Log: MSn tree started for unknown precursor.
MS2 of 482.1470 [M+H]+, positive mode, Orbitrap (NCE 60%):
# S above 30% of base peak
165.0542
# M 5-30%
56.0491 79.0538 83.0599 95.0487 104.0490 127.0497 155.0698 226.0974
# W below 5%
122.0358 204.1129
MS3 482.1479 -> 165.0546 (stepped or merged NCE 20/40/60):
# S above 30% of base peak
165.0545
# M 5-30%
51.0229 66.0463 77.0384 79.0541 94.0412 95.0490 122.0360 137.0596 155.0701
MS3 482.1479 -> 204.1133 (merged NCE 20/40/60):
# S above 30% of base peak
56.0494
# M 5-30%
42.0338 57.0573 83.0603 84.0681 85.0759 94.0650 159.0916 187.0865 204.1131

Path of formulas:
C23H24N5O5S+ -(C12H10N2O4S)-> C11H14N3O+
{"formula": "C23H23N5O5S", "smiles": "COc1ccc(-c2nnc(SCC(=O)Nc3c(C)n(C)n(-c4ccccc4)c3=O)o2)cc1OC"}
